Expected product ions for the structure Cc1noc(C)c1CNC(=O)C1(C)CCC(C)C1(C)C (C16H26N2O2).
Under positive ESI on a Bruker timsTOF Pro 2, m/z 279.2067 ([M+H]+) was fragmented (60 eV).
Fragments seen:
**+++ (over 30%)** 68.050 [C4H6N+] 69.070 [C5H9+] 82.065 [C5H8N+] 83.086 [C6H11+] 86.060 [C4H8NO+]
**++ (5 to 30%)** 98.058 [C5H8NO+] 100.076 [C5H10NO+] 110.060 [C6H8NO+]
**+ (up to 5%)** 65.038 [C5H5+] 70.065 [C4H8N+] 77.040 [C6H5+] 79.054 [C6H7+] 81.071 [C6H9+] 83.052 84.045 [C4H6NO+] 108.081 [C7H10N+] 136.074 166.080 166.089 167.088
Ion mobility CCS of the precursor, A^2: 169.9
